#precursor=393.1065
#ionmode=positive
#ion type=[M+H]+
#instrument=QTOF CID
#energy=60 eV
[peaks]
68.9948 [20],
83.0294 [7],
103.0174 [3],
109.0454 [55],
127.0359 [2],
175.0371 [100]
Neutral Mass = 392.0984
Formula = C19H15F3N2O4
Rdbe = 12
Smiles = CN(Cc1ccc(OC(F)(F)F)cc1)C(=O)c1ccc2c(c1)C(=O)N(C)C2=O
